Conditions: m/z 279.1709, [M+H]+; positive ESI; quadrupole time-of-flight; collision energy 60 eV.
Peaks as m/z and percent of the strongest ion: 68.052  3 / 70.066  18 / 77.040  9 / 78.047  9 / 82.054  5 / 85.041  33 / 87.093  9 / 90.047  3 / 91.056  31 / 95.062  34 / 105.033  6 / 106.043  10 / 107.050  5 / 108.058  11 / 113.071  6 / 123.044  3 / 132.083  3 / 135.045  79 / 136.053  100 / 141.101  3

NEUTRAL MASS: 278.1630
PRECURSOR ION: C15H23N2O3+
FRAGMENTS: 136.053 C8H8O2+; 135.045 C8H7O2+; 95.062 C5H7N2+; 91.056 C7H7+; 85.041 C3H5N2O+
DIAGNOSTIC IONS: 77.040 = phenyl; 70.066 = pyrrolinium (proline/pyrrolidine immonium)
FORMULA: C15H22N2O3
RDBE: 6
GROUPS: amide; methoxy; primary amine; benzene ring; pyrrolidine
SMILES: N1(C(=O)CCOc2ccc(C)cc2OC)CCC(N)C1
